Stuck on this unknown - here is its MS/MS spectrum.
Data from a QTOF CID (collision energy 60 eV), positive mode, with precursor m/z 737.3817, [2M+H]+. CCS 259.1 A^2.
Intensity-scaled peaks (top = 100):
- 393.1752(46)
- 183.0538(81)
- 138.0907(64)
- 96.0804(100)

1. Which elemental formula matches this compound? C19H29ClN2O3
2. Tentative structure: CCOc1ccc(Cl)cc1CCNC(=O)N1CCCC(C)(OC)CC1
